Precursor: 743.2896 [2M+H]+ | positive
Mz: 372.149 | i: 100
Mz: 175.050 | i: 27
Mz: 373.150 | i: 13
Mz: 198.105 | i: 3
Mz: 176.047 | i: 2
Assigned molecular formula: C18H21N5O2S
Output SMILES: Cc1csc(NC2CCN(C(=O)c3ccc4[nH]c(=O)n(C)c4c3)CC2)n1
MS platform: Bruker timsTOF Pro 2
Collision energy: 40 eV
Collision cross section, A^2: 267.8
